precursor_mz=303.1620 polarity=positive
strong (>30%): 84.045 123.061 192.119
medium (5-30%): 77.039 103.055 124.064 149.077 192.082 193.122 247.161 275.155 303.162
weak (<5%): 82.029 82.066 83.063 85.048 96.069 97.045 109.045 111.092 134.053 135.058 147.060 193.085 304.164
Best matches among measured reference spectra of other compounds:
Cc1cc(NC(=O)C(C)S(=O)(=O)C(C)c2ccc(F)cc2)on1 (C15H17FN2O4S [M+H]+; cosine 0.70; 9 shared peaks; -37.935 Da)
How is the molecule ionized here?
[M+H]+
What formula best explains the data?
C16H19FN4O
Diagnostic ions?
109.045 = fluorobenzyl; 77.039 = phenyl
Tentative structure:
Cc1cc(F)ccc1C1CCN(C(=O)c2cn(C)nn2)CC1
What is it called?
4-(4-fluoro-2-methylphenyl)-1-(1-methyl-1H-1,2,3-triazole-4-carbonyl)piperidine
Which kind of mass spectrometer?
Bruker timsTOF Pro 2
Which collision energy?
20/40/60 eV combined
CCS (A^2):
174.9
